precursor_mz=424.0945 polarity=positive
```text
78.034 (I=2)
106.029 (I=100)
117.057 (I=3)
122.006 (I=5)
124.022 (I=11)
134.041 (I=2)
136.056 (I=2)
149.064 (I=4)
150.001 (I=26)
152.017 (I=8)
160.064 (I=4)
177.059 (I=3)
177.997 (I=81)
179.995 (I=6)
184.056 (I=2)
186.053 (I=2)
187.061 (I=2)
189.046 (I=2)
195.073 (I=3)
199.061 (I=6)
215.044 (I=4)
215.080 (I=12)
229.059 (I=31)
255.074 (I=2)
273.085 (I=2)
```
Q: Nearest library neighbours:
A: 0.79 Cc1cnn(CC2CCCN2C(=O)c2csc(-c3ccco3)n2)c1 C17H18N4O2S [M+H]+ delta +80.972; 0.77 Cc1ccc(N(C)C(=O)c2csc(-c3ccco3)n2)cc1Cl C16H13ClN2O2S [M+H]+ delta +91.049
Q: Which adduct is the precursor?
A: [M+H]+
Q: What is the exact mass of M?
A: 423.0864
Q: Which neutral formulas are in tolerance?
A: C23H18ClNO5 (-0.3 ppm), C19H16F3N3O3S (+1.8 ppm), C11H15F2N9O5S (-3.0 ppm), C11H21ClF3N7OS2 (-4.1 ppm); 232 CHNOPSFCl formulas within 10 ppm
Q: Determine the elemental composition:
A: C19H16F3N3O3S
Q: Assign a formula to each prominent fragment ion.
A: 229.059 C10H8F3N2O+; 215.080 C10H10F3N2+; 195.073 C10H9F2N2+; 122.006 C6H4NS+
Q: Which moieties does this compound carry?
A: amide, aniline nitrogen, benzene ring, morpholine, furan, thiazole, trifluoromethyl
Q: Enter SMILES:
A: n1c(C(=O)Nc2ccc(N3CCOCC3)cc2C(F)(F)F)csc1-c1ccco1
Q: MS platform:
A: Bruker timsTOF Pro 2
Q: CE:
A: 60 eV
Q: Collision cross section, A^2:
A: 202.2
